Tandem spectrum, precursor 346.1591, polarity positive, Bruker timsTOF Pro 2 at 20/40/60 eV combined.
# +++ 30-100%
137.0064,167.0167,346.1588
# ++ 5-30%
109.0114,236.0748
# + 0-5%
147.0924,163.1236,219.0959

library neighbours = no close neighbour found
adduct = [M+H]+
formula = C18H23N3O2S
precursor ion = C18H24N3O2S+
fragments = 236.0748 C12H14NO2S+; 167.0167 C8H7O2S+; 163.1236 C10H15N2+; 137.0064 C7H5OS+; 109.0114 C6H5S+
groups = amide, pyrrolidine, thiophene, pyrazole
smiles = Cc1nn(C)c(C)c1C1CCCN1C(=O)c1cc2c(s1)CCOC2
